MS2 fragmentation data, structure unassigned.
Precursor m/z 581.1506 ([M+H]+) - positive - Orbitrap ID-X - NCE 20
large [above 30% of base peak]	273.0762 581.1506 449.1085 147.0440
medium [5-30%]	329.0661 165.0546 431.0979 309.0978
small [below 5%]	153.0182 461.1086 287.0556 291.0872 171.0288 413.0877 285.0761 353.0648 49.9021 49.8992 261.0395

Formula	C26H28O15
Groups	phenol; alcohol; glycoside; benzene ring
Smiles	O=c1cc(-c2ccc(O)c(O)c2)oc2c(C3OC(CO)C(O)C(O)C3OC3OCC(O)C(O)C3O)c(O)cc(O)c12
Name	2''-O-beta-D-Xylopyranosylorientin
Main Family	Ranunculaceae
